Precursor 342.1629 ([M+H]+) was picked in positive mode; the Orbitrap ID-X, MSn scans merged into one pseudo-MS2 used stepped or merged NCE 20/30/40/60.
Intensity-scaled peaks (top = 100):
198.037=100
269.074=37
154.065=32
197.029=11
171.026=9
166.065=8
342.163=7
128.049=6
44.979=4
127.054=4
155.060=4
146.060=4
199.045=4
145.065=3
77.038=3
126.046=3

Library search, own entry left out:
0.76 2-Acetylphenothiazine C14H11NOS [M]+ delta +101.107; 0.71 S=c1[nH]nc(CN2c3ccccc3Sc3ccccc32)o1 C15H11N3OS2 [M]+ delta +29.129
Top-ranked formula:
C19H23N3OS
Peak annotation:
269.074 C15H13N2OS+, 199.045 C12H9NS+, 198.037 C12H8NS+, 197.029 C12H7NS+, 166.065 C12H8N+, 146.060 C9H8NO+
Which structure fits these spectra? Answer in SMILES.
CCN(CC)CCNC(=O)N1c2ccccc2Sc2ccccc21
